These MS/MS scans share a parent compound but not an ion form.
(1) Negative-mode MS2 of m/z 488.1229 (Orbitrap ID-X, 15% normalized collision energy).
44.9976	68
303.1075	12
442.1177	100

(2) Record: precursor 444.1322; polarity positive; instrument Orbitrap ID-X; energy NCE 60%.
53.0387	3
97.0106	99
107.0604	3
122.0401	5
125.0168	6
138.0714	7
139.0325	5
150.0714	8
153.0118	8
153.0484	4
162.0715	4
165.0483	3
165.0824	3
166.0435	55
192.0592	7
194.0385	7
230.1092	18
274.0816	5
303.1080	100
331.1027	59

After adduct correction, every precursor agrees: 443.1247 from 488.1229 as [M+HCOO]-; 443.1249 from 444.1322 as [M+H]+.
FORMULA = C21H22FN5OS2
FRAGMENTS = from the [M+HCOO]- precursor, 442.1177 C21H21FN5OS2-, 303.1075 C15H16FN4S-
SMILES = c1ccsc1CNC(=O)CSc1cc(N2CCN(c3ccccc3F)CC2)ncn1
